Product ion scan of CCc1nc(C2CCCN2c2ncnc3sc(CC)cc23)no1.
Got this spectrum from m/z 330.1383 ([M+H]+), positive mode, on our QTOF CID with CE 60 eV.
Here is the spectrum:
	137.0194:177
	148.0097:321 C7H4N2S+
	149.0170:171 C7H5N2S+
	150.0248:178 C7H6N2S+
	163.0330:1000 C8H7N2S+
	164.0386:539 C8H8N2S+
	165.0383:425
	177.0386:153
	178.0530:322
	180.0595:270 C8H10N3S+
	189.0350:176
	190.0382:369
	191.0507:208
	192.0598:310 C9H10N3S+
	204.0598:388 C10H10N3S+
	205.0628:287
	216.0578:182 C11H10N3S+
	217.0641:254
	232.0909:280 C12H14N3S+
	259.1016:247
